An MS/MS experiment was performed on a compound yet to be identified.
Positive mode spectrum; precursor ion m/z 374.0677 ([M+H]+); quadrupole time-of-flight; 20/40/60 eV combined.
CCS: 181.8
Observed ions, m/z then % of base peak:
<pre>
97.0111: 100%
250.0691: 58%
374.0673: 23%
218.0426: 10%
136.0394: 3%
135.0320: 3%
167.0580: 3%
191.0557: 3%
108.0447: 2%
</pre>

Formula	C16H14F3NO4S
Smiles	N(C(=O)Cc1ccsc1)c1ccc(C(=O)OC)cc1OCC(F)(F)F
Name	methyl 4-[2-(thiophen-3-yl)acetamido]-3-(2,2,2-trifluoroethoxy)benzoate
